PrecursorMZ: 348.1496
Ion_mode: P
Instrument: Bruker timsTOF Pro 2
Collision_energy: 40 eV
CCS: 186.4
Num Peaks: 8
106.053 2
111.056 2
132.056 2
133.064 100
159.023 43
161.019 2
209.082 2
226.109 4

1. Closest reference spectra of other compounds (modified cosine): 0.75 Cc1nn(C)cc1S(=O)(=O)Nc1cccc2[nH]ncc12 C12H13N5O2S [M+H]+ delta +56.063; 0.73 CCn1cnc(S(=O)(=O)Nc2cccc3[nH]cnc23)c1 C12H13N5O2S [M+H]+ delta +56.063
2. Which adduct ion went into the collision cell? [M+H]+
3. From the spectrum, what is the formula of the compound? C16H21N5O2S
4. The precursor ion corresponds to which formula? C16H22N5O2S+
5. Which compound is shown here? N-(1H-1,3-benzodiazol-4-yl)-1-tert-butyl-3,5-dimethyl-1H-pyrazole-4-sulfonamide
6. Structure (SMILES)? Cc1nn(C(C)(C)C)c(C)c1S(=O)(=O)Nc1cccc2[nH]cnc12
